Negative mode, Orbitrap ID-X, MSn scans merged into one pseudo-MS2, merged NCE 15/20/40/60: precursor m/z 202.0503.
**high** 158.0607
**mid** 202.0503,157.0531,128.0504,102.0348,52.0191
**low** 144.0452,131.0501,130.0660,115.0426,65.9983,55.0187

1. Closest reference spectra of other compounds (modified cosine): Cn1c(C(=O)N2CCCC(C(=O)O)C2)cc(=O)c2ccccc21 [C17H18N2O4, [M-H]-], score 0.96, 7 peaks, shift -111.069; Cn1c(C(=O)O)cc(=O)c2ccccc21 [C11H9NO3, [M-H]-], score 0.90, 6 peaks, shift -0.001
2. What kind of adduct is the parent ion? [M-H]-
3. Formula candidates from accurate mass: C6H10ClN5O (+0.9 ppm), C5H10N5O2P (+1.8 ppm), C9H11F2NS (-2.2 ppm), C11H9NO3 (-3.3 ppm); 5 CHNOPSFCl formulas within 5 ppm
4. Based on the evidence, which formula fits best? C11H9NO3
5. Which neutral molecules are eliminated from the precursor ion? CO2 (carbon dioxide) to 158.0607
6. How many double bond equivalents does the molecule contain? 8
7. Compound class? Organoheterocyclic compounds > Quinolines and derivatives
8. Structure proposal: O=C(O)Cn1ccc(=O)c2ccccc21
